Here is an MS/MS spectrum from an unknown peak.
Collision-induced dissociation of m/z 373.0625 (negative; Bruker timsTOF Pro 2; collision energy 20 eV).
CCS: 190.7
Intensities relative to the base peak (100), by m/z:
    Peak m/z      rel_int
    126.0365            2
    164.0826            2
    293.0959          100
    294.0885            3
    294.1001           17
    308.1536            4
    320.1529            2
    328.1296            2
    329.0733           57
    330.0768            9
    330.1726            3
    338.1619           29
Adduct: [M-H]-
Neutral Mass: 374.0703
Precursor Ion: C15H18ClN2O5S-
Fragments: 329.0733 C14H18ClN2O3S-, 293.0959 C14H17N2O3S-
Neutral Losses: CO2 (carbon dioxide) to 329.0733
Formula: C15H19ClN2O5S
Rdbe: 7
Groups: carboxylic acid; tertiary amine; sulfonamide; benzene ring; morpholine; aryl chloride
Smiles: O=C(O)c1ccc(S(=O)(=O)NCC2(N3CCOCC3)CC2)cc1Cl
Name: 2-chloro-4-({[1-(morpholin-4-yl)cyclopropyl]methyl}sulfamoyl)benzoic acid
